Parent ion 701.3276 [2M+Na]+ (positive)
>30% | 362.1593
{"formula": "C18H21N5O2", "fragments": "362.1593 C18H21N5NaO2+", "instrument": "Bruker timsTOF Pro 2", "collision_energy": "40 eV", "ccs": "261.2"}
